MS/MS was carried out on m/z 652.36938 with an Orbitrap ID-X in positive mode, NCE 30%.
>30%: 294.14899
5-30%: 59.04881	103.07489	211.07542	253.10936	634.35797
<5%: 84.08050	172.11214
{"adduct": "[M+H]+", "formula": "C34H53NO11", "fragments": "634.35797 C34H52NO10+; 294.14899 C19H20NO2+; 253.10936 C16H15NO2+; 211.07542 C14H11O2+; 59.04881 C3H7O+", "smiles": "C=CCN1CCC23c4c5ccc(O)c4OC2C(OCCOCCOCCOCCOCCOCCOCCOC)CCC3(O)C1C5", "name": "Naloxegol"}
